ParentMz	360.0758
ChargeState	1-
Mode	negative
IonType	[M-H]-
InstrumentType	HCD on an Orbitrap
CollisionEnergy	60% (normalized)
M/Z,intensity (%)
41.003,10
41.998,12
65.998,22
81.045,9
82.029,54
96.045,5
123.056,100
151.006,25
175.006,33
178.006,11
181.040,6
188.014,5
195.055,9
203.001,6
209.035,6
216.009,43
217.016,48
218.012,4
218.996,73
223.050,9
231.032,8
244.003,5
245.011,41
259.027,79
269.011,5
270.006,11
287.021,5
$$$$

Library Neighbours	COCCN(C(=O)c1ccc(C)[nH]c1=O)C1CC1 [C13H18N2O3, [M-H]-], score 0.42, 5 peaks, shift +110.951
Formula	C17H16ClN3O4
Precursor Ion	C17H15ClN3O4-
Fragments	245.011 C12H6ClN2O2-, 218.996 C10H4ClN2O2-, 82.029 C4H4NO-, 41.998 CNO-, 41.003 C2HO-
Diagnostic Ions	41.998 = cyanate
Rdbe	11
Groups	ester; methoxy; benzene ring; pyridine; aryl chloride
Smiles	COC(=O)c1c(NCc2c(C)noc2C)c2cccc(Cl)c2[nH]c1=O
